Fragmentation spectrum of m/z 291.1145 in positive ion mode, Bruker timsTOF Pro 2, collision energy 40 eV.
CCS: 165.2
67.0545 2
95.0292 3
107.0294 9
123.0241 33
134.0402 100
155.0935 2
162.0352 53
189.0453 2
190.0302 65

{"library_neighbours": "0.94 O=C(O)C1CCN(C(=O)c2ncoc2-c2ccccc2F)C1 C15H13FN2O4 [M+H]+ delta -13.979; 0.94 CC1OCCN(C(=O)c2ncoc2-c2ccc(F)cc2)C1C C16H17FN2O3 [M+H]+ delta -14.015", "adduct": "[M+H]+", "candidate_formulas": "C15H15FN2O3 (+1.9 ppm), C12H16F2N2O4 (-2.0 ppm), C12H22ClF3S (-3.7 ppm), C9H17F3N2O5 (-6.0 ppm), C8H18N8S2 (-8.1 ppm); 40 CHNOPSFCl formulas within 10 ppm", "formula": "C15H15FN2O3", "precursor_ion": "C15H16FN2O3+", "fragments": "190.0302 C10H5FNO2+, 162.0352 C9H5FNO+, 134.0402 C8H5FN+", "smiles": "O=C(NC1CCCC1O)c1ncoc1-c1ccc(F)cc1"}
